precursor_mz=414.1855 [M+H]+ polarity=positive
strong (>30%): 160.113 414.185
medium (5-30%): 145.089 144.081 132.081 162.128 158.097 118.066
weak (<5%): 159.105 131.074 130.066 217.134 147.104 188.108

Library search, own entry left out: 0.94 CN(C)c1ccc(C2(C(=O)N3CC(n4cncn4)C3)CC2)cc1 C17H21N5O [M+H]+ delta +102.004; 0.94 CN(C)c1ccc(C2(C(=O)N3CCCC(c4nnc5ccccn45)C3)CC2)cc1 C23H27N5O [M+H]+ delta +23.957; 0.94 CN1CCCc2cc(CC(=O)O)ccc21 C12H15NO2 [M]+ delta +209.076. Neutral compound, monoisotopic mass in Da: 413.1773. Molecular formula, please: C22H27N3O3S. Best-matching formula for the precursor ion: C22H28N3O3S+. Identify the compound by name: 4-[1-(1-methanesulfonyl-2,3,4,5-tetrahydro-1H-1,4-benzodiazepine-4-carbonyl)cyclopropyl]-N,N-dimethylaniline. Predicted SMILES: CN(C)c1ccc(C2(C(=O)N3CCN(S(C)(=O)=O)c4ccccc4C3)CC2)cc1. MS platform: Bruker timsTOF Pro 2. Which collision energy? stepped 20/40/60 eV. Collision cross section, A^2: 190.2.
